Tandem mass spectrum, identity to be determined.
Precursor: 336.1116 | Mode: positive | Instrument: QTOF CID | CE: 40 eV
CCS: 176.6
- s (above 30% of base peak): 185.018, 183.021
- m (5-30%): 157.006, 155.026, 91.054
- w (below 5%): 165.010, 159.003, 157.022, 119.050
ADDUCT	[M+H]+
FORMULA	C16H18ClN3O3
SMILES	Cc1nc(C2CCCN2Cc2cc(Cl)c3c(c2)OCCO3)no1
